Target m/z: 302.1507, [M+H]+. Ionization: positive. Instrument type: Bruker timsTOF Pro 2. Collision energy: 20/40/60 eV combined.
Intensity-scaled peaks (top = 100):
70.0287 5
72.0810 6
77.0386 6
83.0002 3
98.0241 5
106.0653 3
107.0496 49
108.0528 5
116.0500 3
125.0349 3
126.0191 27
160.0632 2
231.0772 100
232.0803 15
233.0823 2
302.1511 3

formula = C16H19N3O3
groups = amide; methoxy; tertiary amine; benzene ring; pyrrolidine
smiles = COc1cc(C(=O)Nc2ccc(CN3CCCC3)cc2)on1
